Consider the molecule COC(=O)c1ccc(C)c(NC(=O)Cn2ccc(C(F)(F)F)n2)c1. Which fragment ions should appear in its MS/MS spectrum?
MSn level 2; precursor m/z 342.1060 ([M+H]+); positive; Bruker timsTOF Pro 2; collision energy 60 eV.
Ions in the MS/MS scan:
Major (over 30%): 91.055, 99.036, 101.020, 118.066, 149.033 | Moderate (5 to 30%): 75.004, 79.029, 102.016, 117.058, 122.022, 129.027, 146.061
Ion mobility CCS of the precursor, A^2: 171.9
